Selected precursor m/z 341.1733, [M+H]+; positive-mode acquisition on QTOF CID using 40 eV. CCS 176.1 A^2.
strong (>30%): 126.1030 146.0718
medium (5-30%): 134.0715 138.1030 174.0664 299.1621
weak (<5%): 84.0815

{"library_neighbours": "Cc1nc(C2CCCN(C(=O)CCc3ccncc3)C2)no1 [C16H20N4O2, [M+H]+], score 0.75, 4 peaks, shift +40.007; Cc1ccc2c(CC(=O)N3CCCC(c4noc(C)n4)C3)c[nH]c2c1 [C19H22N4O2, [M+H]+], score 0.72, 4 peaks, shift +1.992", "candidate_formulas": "C15H33O2PS2 (+0.2 ppm), C14H21FN6O3 (+0.3 ppm), C17H20N6O2 (+3.7 ppm), C16H24N2O6 (+7.6 ppm); 45 CHNOPSFCl formulas within 10 ppm", "formula": "C17H20N6O2", "fragments": "299.1621 C15H19N6O+, 146.0718 C8H8N3+, 126.1030 C6H12N3+", "diagnostic_ions": "84.0815 = tetrahydropyridinium (piperidine type)", "smiles": "CC(=O)N1CCCC(c2noc(Cn3ncc4cc(C)cnc43)n2)C1"}
